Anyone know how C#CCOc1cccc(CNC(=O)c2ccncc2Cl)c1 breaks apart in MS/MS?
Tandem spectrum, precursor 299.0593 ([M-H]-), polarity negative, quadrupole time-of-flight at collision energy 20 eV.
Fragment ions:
(111.9966;100) C5H3ClN-;(158.0612;72) C10H8NO-;(186.0554;32) C11H8NO2-;(143.0494;24) C10H7O-;(131.0500;7) C9H7O-;(159.0455;3);(148.0396;2) C8H6NO2-;(144.0456;2) C9H6NO-;(147.0323;2);(132.0469;2) C8H6NO-
CCS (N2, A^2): 171.8
